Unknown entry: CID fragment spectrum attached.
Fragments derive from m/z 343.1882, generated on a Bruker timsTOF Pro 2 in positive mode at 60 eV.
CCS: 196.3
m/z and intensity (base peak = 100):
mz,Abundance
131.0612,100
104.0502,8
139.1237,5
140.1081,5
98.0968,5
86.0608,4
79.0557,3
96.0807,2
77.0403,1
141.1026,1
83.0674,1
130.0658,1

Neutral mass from [M+H]+: 343.1882 - 1.0073 = 342.1809 Da.
Of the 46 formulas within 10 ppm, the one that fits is C17H22N6O2 (+1.5 ppm, RDBE 10).
Product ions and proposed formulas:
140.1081 C8H14NO+, loss of C9H9N5O
139.1237 C8H15N2+, loss of C9H8N4O2
104.0502 C7H6N+, loss of C10H17N5O2
98.0968 C6H12N+, loss of C11H11N5O2
86.0608 C4H8NO+, loss of C13H15N5O
Our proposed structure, CC(=O)N1CCN(C(=O)Cc2ccc(-n3cnnn3)cc2)C(C)(C)C1, matches the formula C17H22N6O2.
